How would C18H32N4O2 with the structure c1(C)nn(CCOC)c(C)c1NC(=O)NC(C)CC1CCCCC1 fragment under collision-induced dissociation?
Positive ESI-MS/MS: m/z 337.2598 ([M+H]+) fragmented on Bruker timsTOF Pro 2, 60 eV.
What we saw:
80.050	16	C5H6N+
93.045	5	C5H5N2+
94.066	12	C6H8N+
95.061	34	C5H7N2+
97.040	5	C4H5N2O+
109.076	7	C6H9N2+
119.060	9	C7H7N2+
121.040	19	C6H5N2O+
121.076	17	C7H9N2+
122.048	15	C6H6N2O+
122.084	5	C7H10N2+
123.056	21	C6H7N2O+
136.051	5	C6H6N3O+
136.087	7	C7H10N3+
137.071	6	C7H9N2O+
138.066	33	C6H8N3O+
147.055	11	C8H7N2O+
149.059	8
164.083	100	C8H10N3O+
196.108	24	C9H14N3O2+
